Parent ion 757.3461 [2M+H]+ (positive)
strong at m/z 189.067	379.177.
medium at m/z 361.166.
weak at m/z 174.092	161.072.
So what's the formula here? C21H22N4O3
MS2 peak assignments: 379.177 C21H23N4O3+; 361.166 C21H21N4O2+; 189.067 C10H9N2O2+
Propose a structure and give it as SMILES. CC1CC(NC(=O)c2ccc3oc(N(C)C)nc3c2)C(=O)N1c1ccccc1
What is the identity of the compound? 2-(dimethylamino)-N-(5-methyl-2-oxo-1-phenylpyrrolidin-3-yl)-1,3-benzoxazole-5-carboxamide
MS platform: Bruker timsTOF Pro 2
Collision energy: 20/40/60 eV combined
Collision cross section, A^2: 265.4
